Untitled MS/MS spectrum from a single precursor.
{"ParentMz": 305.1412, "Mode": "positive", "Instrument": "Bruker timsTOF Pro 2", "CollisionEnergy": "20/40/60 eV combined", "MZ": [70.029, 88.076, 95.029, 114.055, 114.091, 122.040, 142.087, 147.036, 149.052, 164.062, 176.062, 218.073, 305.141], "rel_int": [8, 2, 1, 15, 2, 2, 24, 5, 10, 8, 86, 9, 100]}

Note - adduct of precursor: [M+H]+. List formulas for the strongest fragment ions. 176.062 C9H7FN3+, 142.087 C7H12NO2+, 114.055 C5H8NO2+. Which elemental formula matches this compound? C15H17FN4O2. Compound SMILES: O=C(CCNc1ncnc2cccc(F)c12)N1CCOCC1.
